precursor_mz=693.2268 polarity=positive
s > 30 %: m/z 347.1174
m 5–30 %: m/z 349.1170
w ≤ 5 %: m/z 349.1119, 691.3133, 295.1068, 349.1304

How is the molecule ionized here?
[2M+H]+
Which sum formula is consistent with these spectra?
C16H18N4O3S
Interpreted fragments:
347.1174 C16H19N4O3S+
What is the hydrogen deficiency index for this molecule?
10
MS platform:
Bruker timsTOF Pro 2
Energy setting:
20 eV
CCS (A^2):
245.2
